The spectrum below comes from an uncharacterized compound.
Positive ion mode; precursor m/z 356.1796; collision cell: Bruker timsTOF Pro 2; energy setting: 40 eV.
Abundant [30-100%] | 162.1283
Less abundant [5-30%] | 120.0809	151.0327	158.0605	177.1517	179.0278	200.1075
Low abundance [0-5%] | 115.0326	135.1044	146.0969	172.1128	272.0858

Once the [M+H]+ adduct is accounted for, M = 356.1796 - 1.0073 = 355.1723 Da.
Even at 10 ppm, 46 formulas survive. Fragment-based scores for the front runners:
C20H25N3OS +1.4 ppm, 98%
C17H26FN3O2S -1.8 ppm, 96%
C17H23F2N3O3 +4.4 ppm, 87%
C22H26ClNO +5.7 ppm, 87%
C21H26NO2P +6.2 ppm, 87%
Tied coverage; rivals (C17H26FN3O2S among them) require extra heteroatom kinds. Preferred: C20H25N3OS, +1.4 ppm, RDBE 10.
Fragment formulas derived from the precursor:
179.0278 C8H7N2OS+, loss of C12H19N
177.1517 C12H19N+, loss of C8H7N2OS
162.1283 C11H16N+, loss of C9H10N2OS
151.0327 C7H7N2S+, loss of C13H19NO
135.1044 C9H13N+, loss of C11H13N2OS
Likely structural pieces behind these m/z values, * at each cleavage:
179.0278 *Cc1cc(=O)n2c(C)csc2n1
177.1517 *Nc1ccc(C(C)C)cc1C(C)C
The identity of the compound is Cc1csc2nc(CNc3ccc(C(C)C)cc3C(C)C)cc(=O)n12, formula C20H25N3OS.
